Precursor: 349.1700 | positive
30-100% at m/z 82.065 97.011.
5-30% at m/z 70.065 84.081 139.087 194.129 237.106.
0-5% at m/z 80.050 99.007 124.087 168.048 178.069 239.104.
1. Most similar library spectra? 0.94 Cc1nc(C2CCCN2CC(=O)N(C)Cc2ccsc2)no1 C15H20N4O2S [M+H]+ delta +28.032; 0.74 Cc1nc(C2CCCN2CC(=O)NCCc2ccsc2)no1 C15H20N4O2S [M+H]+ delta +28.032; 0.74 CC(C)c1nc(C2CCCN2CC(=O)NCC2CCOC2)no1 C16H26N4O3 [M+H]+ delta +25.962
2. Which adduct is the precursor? [M+H]+
3. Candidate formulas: C17H24N4O2S (+2.1 ppm), C14H25F5N2S (-9.0 ppm), C17H29FO2S2 (+9.8 ppm); 57 CHNOPSFCl formulas within 10 ppm
4. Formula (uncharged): C17H24N4O2S
5. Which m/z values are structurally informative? 70.065 = pyrrolinium (proline/pyrrolidine immonium)
6. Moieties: amide, tertiary amine, pyrrolidine, thiophene
7. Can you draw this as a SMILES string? CC(C)c1nc(C2CCCN2CC(=O)N(C)Cc2ccsc2)no1
8. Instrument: Bruker timsTOF Pro 2
9. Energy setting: 40 eV
10. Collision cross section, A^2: 183.9
